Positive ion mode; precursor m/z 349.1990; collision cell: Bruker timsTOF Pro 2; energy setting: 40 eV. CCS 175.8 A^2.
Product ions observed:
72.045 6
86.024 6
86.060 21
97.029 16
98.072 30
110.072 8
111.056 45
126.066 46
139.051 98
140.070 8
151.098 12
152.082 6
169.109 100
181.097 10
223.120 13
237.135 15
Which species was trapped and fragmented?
[M+H]+
Neutral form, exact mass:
348.1910
Which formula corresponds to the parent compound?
C16H24N6O3
Tentative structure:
Cc1n[nH]c(C2CN(C(=O)CCCc3nc(C(C)C)no3)CCO2)n1
